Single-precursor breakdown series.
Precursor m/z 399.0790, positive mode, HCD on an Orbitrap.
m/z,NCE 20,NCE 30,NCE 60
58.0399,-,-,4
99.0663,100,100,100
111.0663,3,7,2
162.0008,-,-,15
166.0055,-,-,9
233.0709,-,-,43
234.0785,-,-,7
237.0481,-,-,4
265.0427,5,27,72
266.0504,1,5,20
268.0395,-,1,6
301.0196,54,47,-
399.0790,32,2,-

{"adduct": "[M+H]+", "fragments": "301.0196 C15H10ClN2OS+; 265.0427 C15H9N2OS+; 233.0709 C15H9N2O+; 99.0663 C3H7N4+", "formula": "C18H15ClN6OS", "smiles": "C(Sc1nnc(C)n1N)c1nc2ccccc2c(=O)n1-c1ccccc1Cl"}
